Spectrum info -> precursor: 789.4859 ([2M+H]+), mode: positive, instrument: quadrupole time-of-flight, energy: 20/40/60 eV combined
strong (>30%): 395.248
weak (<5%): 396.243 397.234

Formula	C20H34N4O2S
Fragments	395.248 C20H35N4O2S+
